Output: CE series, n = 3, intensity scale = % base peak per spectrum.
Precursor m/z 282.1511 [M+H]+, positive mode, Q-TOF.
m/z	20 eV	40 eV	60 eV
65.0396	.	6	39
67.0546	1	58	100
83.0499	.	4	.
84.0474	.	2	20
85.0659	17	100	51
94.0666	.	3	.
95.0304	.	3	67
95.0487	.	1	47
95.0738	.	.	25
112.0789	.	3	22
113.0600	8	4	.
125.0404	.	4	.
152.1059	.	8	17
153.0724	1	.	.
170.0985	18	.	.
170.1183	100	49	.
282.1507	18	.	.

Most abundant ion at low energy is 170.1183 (C9H16NO2+); at high energy it is 67.0546 (C5H7+).
- Formula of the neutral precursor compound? C15H20FNO3
- Annotated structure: CC(CNC(=O)C1CCOCC1)Oc1ccc(F)cc1
